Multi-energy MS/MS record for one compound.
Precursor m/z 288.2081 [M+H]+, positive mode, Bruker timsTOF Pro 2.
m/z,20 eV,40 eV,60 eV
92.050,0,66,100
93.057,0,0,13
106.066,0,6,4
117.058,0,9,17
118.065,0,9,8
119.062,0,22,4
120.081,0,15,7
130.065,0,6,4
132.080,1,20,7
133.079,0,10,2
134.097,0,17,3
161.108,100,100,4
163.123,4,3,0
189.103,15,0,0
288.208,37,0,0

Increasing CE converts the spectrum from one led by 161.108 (C10H13N2+) to one led by 92.050 (C6H6N+).
fragments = 189.103 C11H13N2O+; 161.108 C10H13N2+; 132.080 C9H10N+; 120.081 C8H10N+; 119.062 C7H7N2+; 117.058 C8H7N+; 92.050 C6H6N+
formula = C17H25N3O
smiles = CC1CCCN(C(=O)CN(Cc2ccccn2)C2CC2)C1
